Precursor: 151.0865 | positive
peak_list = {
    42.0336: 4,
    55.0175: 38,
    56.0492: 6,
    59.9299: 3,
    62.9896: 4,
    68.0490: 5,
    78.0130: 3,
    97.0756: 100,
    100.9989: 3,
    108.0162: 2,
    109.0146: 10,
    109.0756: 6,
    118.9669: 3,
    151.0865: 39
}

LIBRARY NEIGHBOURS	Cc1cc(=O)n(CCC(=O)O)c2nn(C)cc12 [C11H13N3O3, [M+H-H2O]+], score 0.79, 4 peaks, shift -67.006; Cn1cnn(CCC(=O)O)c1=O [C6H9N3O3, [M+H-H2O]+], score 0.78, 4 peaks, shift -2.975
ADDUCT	[M+H-H2O]+
NEUTRAL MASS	168.0899
CANDIDATE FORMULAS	C8H12N2O2 (-0.5 ppm)
FORMULA	C8H12N2O2
FRAGMENTS	109.0756 C6H9N2+; 97.0756 C5H9N2+; 55.0175 C3H3O+
SMILES	Cc1cc(C)n(CCC(=O)O)n1
NAME	3-(3,5-dimethyl-1H-pyrazol-1-yl)propanoic acid
INSTRUMENT	Orbitrap ID-X
COLLISION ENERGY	stepped or merged NCE 20/30/60
